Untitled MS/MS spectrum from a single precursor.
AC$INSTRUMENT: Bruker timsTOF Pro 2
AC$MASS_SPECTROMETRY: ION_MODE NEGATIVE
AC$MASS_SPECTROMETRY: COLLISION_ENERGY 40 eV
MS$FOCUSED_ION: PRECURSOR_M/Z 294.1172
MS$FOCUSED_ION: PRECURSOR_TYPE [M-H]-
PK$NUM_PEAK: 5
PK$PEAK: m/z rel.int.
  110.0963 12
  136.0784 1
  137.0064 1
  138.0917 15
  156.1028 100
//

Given [M-H]-, one obtains M = 294.1172 + 1.0073 = 295.1245 Da.
Accurate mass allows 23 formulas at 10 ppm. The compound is C15H21NO3S (+0.9 ppm, 6 rings plus double bonds).
Working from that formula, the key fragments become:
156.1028 C8H14NO2-, loss of C7H6OS
138.0917 C8H12NO-, loss of C7H8O2S
110.0963 C7H12N-, loss of C8H8O3S
Portions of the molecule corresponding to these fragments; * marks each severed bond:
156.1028 *N1CCCCC1CCC(=O)O
110.0963 *CCC1CCCCN1*
This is 3-{1-[2-(5-methylthiophen-2-yl)acetyl]piperidin-2-yl}propanoic acid (C15H21NO3S): C(=O)(Cc1ccc(C)s1)N1CCCCC1CCC(=O)O
A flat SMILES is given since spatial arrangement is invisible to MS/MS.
